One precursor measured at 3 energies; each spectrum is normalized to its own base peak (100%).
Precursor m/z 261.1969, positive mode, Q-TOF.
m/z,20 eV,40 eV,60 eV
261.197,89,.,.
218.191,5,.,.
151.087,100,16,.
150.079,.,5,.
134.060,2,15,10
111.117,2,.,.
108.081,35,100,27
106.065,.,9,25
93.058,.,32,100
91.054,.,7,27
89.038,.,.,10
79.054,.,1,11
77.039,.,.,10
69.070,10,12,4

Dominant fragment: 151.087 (C8H11N2O+) at low energy, 93.058 (C6H7N+) at high energy.
adduct: [M+H]+
fragments: 151.087 C8H11N2O+; 134.060 C8H8NO+; 108.081 C7H10N+; 106.065 C7H8N+; 93.058 C6H7N+; 91.054 C7H7+; 79.054 C6H7+; 77.039 C6H5+
formula: C16H24N2O
smiles: C(N)(=O)c1ccc(C)c(NCCCC2CCCC2)c1
